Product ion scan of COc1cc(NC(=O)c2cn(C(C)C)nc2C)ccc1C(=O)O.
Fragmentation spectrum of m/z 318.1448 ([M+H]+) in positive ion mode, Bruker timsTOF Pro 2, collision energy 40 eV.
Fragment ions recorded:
Intense (30-100%):
150.0554 [C8H8NO2+] 109.0400 [C5H5N2O+]
Moderate (5-30%):
151.0395 [C8H7O3+]
Faint (0-5%):
258.0888 [C13H12N3O3+] 83.0603 [C4H7N2+] 124.0765 [C7H10NO+]
